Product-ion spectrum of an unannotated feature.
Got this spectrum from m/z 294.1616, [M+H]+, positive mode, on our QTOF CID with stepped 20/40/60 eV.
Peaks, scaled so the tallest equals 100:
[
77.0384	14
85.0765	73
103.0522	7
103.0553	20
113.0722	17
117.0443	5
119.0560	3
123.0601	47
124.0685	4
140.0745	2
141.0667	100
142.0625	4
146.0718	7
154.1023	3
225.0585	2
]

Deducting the [M+H]+ adduct from the precursor gives 294.1616 - 1.0073 = 293.1543 Da.
10 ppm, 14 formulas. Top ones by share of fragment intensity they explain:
C15H20FN3O2 +1.3 ppm, 96%
C12H21F2N3O3 -2.6 ppm, 73%
C15H23N3OS -6.3 ppm, 60%
C10H23N5O3S +7.4 ppm, 81%
Best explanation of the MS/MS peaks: C15H20FN3O2 (+1.3 ppm, RDBE 7).
Fragment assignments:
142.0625 C5H8N3O2+, loss of C10H13F
141.0667 C6H9N2O2+, loss of C9H12FN
124.0685 C8H9F+, loss of C7H12N3O2
123.0601 C8H8F+, loss of C7H13N3O2
113.0722 C5H9N2O+, loss of C10H12FNO
85.0765 C4H9N2+, loss of C11H12FNO2
77.0384 C6H5+, loss of C9H16FN3O2; phenyl
Possible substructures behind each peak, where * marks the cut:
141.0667 *C(=O)CN1CCNCC1=O
124.0685 *C(C)c1ccccc1F
123.0601 *C(C)c1ccccc1F
113.0722 *CN1CCNCC1=O
Formula C15H20FN3O2 - structure CC(c1ccccc1F)N(C)C(=O)CN1CCNCC1=O.
